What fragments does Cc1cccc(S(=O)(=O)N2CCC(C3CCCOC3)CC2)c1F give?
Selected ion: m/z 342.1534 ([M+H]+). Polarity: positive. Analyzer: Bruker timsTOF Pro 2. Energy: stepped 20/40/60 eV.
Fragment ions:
productMz = [70.0654, 82.0653, 83.0728, 84.0809, 85.0882, 96.0810, 98.0963, 109.0450, 110.0968, 124.1125, 125.1201, 126.1275, 138.1280, 140.1072, 152.1436, 154.1232, 168.1386, 169.1465, 173.0070, 342.1542];
rel = [5, 16, 10, 20, 6, 29, 6, 15, 27, 11, 31, 23, 8, 5, 8, 4, 11, 38, 7, 100];
Collision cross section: 177.2
